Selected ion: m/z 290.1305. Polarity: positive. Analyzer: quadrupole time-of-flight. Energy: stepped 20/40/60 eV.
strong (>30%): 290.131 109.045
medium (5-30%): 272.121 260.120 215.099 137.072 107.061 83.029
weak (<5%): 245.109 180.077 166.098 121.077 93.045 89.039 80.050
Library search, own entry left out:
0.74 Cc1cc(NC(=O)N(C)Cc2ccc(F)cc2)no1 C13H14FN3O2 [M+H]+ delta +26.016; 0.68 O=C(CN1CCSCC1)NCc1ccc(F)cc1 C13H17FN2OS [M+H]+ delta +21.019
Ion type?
[M+H]+
Neutral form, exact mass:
289.1227
Which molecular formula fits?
C15H16FN3O2
2D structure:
O=C(Cn1cc2c(n1)CCOC2)NCc1ccccc1F
So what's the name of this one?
N-[(2-fluorophenyl)methyl]-2-{2H,4H,6H,7H-pyrano[4,3-c]pyrazol-2-yl}acetamide
